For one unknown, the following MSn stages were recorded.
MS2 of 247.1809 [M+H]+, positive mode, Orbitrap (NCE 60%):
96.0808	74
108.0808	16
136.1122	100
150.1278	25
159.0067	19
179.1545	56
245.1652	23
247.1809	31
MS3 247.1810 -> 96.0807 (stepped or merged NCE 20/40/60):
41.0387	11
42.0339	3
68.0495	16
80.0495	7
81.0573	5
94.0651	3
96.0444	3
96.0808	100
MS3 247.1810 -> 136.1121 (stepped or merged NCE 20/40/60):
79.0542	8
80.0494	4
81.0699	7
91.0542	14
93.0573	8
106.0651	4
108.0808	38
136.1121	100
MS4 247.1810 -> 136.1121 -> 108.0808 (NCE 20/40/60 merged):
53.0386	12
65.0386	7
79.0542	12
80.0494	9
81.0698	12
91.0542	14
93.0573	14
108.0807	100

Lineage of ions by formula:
C15H23N2O+ -(C9H13NO)-> C6H10N+
C15H23N2O+ -(C6H9NO)-> C9H14N+ -(C2H4)-> C7H10N+
formula: C15H22N2O
np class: Alkaloids > Lysine alkaloids
name: Sophocarpine
smiles: O=C1C=CCC2C3CCCN4CCCC(CN12)C34
